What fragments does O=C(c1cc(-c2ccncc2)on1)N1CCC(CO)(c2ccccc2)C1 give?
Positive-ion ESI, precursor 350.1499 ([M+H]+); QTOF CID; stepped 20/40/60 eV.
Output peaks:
- Major: 147.0558, 91.0546, 350.1505
- Moderate: 128.0623, 119.0609, 143.0861, 79.0414, 160.1125, 131.0859, 158.0967, 124.0400
- Minor: 115.0541
Collision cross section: 198.9
